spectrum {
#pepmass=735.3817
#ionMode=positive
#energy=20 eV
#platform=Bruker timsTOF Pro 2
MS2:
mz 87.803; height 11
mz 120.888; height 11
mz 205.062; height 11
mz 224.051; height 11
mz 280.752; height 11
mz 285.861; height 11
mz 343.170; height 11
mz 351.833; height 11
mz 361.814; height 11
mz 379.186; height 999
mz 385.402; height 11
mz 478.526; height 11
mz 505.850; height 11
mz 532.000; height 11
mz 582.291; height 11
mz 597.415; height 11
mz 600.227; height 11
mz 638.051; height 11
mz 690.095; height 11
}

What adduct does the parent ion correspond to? [2M+Na]+. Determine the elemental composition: C18H24N6O2. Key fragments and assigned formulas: 379.186 C18H24N6NaO2+. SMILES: CCc1cc(C(=O)N2CCOC(c3ccnc(N4CCCC4)n3)C2)[nH]n1. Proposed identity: 4-(3-ethyl-1H-pyrazole-5-carbonyl)-2-[2-(pyrrolidin-1-yl)pyrimidin-4-yl]morpholine.
